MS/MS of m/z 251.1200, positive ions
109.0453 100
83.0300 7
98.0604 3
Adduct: [M+H]+
Candidate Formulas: C11H20FO3P (-2.7 ppm), C13H15FN2O2 (+3.9 ppm), C8H15F5N2O (+9.1 ppm); 12 CHNOPSFCl formulas within 10 ppm
Formula: C13H15FN2O2
Fragments: 109.0453 C7H6F+, 98.0604 C5H8NO+
Diagnostic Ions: 109.0453 = fluorobenzyl
Rdbe: 7
Groups: imide; urea; benzene ring; aryl fluoride
Name: 3-[(2-fluorophenyl)methyl]-5,6-dimethyl-1,3-diazinane-2,4-dione
Smiles: CC1NC(=O)N(Cc2ccccc2F)C(=O)C1C
Instrument: Bruker timsTOF Pro 2
Collision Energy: 40 eV
